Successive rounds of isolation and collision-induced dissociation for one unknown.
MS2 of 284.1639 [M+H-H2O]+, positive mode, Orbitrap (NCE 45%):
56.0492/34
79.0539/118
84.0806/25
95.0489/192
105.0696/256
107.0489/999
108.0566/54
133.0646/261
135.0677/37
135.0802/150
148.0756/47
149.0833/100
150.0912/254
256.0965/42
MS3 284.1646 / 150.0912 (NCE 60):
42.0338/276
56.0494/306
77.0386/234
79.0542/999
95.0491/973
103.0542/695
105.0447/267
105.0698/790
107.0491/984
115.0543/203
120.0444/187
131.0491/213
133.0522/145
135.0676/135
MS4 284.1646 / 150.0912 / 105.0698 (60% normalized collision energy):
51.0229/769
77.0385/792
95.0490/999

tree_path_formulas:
C18H22NO2+, minus C9H10O gives C9H12NO+, minus CH3NO gives C8H9+
Neutral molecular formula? C18H23NO3. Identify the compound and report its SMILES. CC(COc1ccccc1)NC(C)C(O)c1ccc(O)cc1. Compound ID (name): isoxsuprine.
